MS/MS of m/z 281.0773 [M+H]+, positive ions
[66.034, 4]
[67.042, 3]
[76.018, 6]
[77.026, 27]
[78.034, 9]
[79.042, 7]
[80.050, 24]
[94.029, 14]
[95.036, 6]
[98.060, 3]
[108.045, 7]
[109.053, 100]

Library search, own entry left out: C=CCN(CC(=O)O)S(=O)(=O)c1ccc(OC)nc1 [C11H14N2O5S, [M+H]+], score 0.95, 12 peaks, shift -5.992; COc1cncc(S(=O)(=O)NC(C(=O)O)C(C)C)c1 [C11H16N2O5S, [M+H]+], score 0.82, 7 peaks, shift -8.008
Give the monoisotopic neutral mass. 280.0693
Which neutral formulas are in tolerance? C12H18ClFO2S (+0.1 ppm), C18H10F2O (+0.2 ppm), C12H12N2O6 (+1.7 ppm), C10H14F2N2O3S (+2.5 ppm), C7H14Cl2N8 (-6.5 ppm); 45 CHNOPSFCl formulas within 10 ppm
Which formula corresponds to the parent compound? C10H14F2N2O3S
Note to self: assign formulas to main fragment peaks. 109.053 C6H7NO+, 80.050 C5H6N+, 77.026 C5H3N+
Resolved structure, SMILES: CCN(CC(F)F)S(=O)(=O)c1ccc(OC)nc1
Instrument: Bruker timsTOF Pro 2
CE: 60 eV
Collision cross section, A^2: 154.4
